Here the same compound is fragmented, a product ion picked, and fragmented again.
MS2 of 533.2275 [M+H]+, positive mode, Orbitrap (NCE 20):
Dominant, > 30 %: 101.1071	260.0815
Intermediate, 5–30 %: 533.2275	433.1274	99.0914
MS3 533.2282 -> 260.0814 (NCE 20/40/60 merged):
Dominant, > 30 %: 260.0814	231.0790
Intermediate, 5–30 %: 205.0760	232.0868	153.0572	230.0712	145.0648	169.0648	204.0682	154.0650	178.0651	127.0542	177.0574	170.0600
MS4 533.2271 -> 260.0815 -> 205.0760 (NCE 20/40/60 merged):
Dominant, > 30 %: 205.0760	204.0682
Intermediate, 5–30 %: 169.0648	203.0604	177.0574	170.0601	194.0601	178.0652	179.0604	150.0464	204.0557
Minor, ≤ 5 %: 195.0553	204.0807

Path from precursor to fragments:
C29H28F3N6O+ -(C13H18F3N3)-> C16H10N3O+ -(C2HNO)-> C14H9N2+
FORMULA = C29H27F3N6O
CLASS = Anilides
NAME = Ponatinib
SMILES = N1(Cc2ccc(NC(=O)c3ccc(C)c(C#Cc4cnc5cccnn45)c3)cc2C(F)(F)F)CCN(C)CC1
